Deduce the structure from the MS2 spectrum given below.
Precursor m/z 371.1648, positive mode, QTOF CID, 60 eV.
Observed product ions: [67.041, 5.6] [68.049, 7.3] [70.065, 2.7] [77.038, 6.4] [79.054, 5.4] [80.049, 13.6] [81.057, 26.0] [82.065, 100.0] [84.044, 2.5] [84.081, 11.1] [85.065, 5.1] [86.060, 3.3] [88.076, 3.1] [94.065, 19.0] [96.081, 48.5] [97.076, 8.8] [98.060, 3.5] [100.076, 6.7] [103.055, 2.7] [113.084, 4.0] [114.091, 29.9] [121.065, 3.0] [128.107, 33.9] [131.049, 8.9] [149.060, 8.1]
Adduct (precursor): [M+H]+. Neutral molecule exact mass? 370.1562. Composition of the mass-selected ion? C17H27N2O5S+. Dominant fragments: 128.107 C7H14NO+; 114.091 C6H12NO+; 96.081 C6H10N+; 94.065 C6H8N+; 84.081 C5H10N+; 82.065 C5H8N+; 81.057 C5H7N+; 80.049 C5H6N+. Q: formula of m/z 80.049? C5H6N+. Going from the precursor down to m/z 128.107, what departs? C10H13NO4S. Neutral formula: C17H26N2O5S. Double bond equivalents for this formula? 6. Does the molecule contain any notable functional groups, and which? carboxylic acid, methoxy, tertiary amine, sulfonamide, benzene ring, pyrrolidine. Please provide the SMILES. COC1CC(CN(C)S(=O)(=O)c2cc(C(=O)O)c(C)cc2C)N(C)C1.
